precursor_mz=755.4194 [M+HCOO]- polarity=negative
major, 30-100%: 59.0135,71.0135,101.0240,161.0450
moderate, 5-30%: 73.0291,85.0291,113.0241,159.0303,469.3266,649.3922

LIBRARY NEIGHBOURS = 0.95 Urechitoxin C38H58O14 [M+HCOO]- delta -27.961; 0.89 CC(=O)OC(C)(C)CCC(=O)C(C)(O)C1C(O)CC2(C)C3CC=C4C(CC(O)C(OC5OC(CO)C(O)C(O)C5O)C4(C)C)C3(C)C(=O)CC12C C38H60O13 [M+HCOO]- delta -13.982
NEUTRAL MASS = 710.4241
FORMULA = C38H62O12
PRECURSOR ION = C39H63O14-
FRAGMENTS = 161.0450 C6H9O5-, 113.0241 C5H5O3-, 101.0240 C4H5O3-, 71.0135 C3H3O2-, 59.0135 C2H3O2-
DIAGNOSTIC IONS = 113.0241 = hexuronic-acid or hexose ring fragment; 59.0135 = acetate or sugar cross-ring ion
CLASS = Lipids and lipid-like molecules > Steroids and steroid derivatives > Steroidal glycosides
SMILES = OC1C(O)C(CO)OC(OC2CC3C(=CCC4C3(C)CCC3(C)C(C(C)(O)C(=O)CCC(C)(C)O)C(OC(C)=O)CC43C)C(C)(C)C2O)C1O
INSTRUMENT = Orbitrap ID-X
COLLISION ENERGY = NCE 20/30/60 merged
